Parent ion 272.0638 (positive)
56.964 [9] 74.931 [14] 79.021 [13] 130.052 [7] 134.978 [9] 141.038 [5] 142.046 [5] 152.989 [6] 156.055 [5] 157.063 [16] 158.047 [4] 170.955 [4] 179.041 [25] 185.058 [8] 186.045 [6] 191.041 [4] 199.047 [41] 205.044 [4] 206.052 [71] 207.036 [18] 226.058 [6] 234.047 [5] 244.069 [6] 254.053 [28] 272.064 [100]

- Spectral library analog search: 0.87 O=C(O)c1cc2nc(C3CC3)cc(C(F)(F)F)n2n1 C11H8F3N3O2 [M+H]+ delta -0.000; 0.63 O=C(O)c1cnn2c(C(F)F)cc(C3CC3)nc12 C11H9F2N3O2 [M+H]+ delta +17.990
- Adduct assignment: [M+H]+
- Candidate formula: C11H8F3N3O2
- Fragment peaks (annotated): 254.053 C11H7F3N3O+, 244.069 C10H9F3N3O+, 206.052 C10H6F2N3+, 186.045 C10H5FN3+, 157.063 C9H7N3+
- Predicted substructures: carboxylic acid; pyrazole; pyrimidine; trifluoromethyl
- Name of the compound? 5-cyclopropyl-7-(trifluoromethyl)pyrazolo[1,5-a]pyrimidine-3-carboxylic acid
- Annotated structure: O=C(O)c1cnn2c(C(F)(F)F)cc(C3CC3)nc12
- MS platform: Orbitrap ID-X
- Energy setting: NCE 45%
